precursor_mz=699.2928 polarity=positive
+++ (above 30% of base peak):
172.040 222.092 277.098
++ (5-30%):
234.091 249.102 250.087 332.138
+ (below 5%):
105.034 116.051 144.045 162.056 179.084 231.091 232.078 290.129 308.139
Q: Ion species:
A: [2M+H]+
Q: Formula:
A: C20H19N3O3
Q: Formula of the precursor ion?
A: C40H39N6O6+
Q: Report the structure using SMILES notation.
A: CC(=O)N(C)Cc1cccc(NC(=O)c2ncoc2-c2ccccc2)c1
Q: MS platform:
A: Bruker timsTOF Pro 2
Q: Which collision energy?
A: 60 eV
Q: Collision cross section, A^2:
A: 239.8
